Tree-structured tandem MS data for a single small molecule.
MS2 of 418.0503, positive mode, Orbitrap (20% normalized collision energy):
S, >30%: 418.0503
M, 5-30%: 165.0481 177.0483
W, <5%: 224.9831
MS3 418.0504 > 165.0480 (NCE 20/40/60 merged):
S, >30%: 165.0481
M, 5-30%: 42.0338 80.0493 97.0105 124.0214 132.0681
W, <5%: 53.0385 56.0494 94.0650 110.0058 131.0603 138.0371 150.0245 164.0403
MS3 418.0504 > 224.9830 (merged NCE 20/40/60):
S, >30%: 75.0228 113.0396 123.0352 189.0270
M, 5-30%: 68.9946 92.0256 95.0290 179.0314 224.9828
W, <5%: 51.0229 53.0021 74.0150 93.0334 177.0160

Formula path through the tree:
C16H15F3N3O3S2+ -(C8H6F3NO3S)-> C8H9N2S+
C16H15F3N3O3S2+ -(C9H11N3S)-> C7H4F3O3S+
Q: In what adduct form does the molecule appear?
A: [M+H]+
Q: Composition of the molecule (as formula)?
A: C16H14F3N3O3S2
Q: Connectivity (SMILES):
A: Cn1nc(-c2cccs2)cc1CNS(=O)(=O)c1ccc(OC(F)(F)F)cc1
